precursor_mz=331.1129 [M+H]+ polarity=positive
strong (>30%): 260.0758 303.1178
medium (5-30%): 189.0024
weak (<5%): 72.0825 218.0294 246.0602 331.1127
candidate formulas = C14H19FN2O4S (+2.0 ppm), C16H21Cl2FN2 (-2.9 ppm), C13H22Cl2F2N2O (-6.4 ppm), C12H19ClN6OS (+8.1 ppm); 72 CHNOPSFCl formulas within 10 ppm
formula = C14H19FN2O4S
fragments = 303.1178 C13H20FN2O3S+, 260.0758 C11H15FNO3S+, 189.0024 C7H6FO3S+
smiles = CCC1C(=O)NCCCN1S(=O)(=O)c1ccc(OC)cc1F
name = (3R)-3-ethyl-4-(2-fluoro-4-methoxybenzenesulfonyl)-1,4-diazepan-2-one
instrument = Bruker timsTOF Pro 2
collision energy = 20 eV
ccs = 169.8
